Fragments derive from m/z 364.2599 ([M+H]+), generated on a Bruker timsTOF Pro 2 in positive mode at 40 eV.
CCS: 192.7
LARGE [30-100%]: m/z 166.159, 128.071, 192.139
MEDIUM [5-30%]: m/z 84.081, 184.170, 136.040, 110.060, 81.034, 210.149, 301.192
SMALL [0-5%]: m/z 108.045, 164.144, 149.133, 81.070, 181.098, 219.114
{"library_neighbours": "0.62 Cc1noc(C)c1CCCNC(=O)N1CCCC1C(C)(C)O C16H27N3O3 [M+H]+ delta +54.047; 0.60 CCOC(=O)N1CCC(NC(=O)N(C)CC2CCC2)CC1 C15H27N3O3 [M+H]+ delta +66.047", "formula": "C20H33N3O3", "fragments": "192.139 C12H18NO+; 184.170 C11H22NO+; 166.159 C11H20N+; 136.040 C7H6NO2+; 84.081 C5H10N+", "rdbe": "6", "groups": "alcohol; tertiary amine; urea; piperidine; furan", "smiles": "C1CCN(C(=O)NCC(c2ccco2)N(C)C)C(C2CCCCC2O)C1"}
